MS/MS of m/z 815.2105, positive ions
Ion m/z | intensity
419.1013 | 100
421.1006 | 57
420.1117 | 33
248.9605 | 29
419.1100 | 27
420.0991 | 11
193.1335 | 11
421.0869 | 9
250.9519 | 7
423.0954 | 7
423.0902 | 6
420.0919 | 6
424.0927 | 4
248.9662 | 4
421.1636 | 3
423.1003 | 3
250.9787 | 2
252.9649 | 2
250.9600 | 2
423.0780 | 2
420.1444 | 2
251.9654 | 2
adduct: [2M+Na]+
formula: C18H22Cl2N4O2
fragments: 419.1013 C18H22Cl2N4NaO2+, 193.1335 C11H17N2O+
name: 2-{6,8-dichloroimidazo[1,2-a]pyridin-2-yl}-1-{3-oxa-7,10-diazaspiro[5.6]dodecan-7-yl}ethan-1-one
smiles: O=C(Cc1cn2cc(Cl)cc(Cl)c2n1)N1CCNCCC12CCOCC2
instrument: Bruker timsTOF Pro 2
collision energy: 60 eV
ccs: 275.9
